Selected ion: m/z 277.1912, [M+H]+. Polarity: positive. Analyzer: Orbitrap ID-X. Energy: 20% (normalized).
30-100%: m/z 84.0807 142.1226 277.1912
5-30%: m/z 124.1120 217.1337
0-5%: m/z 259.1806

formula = C16H24N2O2
smiles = C(C(C)O)C1CCCN1CC(=O)Nc1ccccc1C
name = 2-[2-(2-hydroxypropyl)pyrrolidin-1-yl]-N-(2-methylphenyl)acetamide
